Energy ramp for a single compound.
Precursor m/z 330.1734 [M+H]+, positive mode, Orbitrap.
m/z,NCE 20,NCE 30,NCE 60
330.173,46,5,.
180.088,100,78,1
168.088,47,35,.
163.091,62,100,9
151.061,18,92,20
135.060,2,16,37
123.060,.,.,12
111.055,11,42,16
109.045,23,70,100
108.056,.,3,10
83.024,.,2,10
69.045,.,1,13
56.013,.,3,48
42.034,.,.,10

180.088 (C7H10N5O+) rules the low-energy spectrum, and 109.045 (C7H6F+) rules the high-energy one.
FORMULA	C17H20FN5O
SMILES	C(NC(=O)N1CCn2ncnc2C1)C1(Cc2ccc(F)cc2)CC1
